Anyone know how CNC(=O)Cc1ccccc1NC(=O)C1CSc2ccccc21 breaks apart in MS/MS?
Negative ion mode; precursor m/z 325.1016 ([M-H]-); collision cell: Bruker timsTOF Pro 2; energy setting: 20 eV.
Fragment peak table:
ProductMz, intensity (%), label
106.066, 42, C7H8N-
132.046, 13, C8H6NO-
135.028, 33, C8H7S-
149.007, 17, C8H5OS-
163.088, 100, C9H11N2O-
325.102, 72, C18H17N2O2S-
Ion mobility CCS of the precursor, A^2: 187.8
